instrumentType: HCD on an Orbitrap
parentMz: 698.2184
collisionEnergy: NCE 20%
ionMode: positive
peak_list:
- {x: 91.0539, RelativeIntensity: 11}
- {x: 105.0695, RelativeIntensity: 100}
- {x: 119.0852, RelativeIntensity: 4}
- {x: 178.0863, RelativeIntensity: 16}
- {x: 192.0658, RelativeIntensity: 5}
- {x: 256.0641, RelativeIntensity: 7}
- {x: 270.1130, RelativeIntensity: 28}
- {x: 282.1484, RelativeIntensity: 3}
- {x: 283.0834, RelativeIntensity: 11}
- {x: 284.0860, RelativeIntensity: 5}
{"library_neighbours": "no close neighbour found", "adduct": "[M+NH4]+", "neutral_mass": "680.1862", "formula": "C34H36N2O9S2", "fragments": "270.1130 C16H16NO3+; 178.0863 C10H12NO2+; 105.0695 C8H9+", "diagnostic_ions": "91.0539 = benzyl/tropylium", "smiles": "c1cc(N(CC(=O)OC)S(C)(=O)=O)ccc1CN(c1ccc(OCc2ccc(C)cc2)c(C(=O)OC)c1)S(=O)(=O)Cc1ccccc1", "name": "PTP1B-IN-2"}
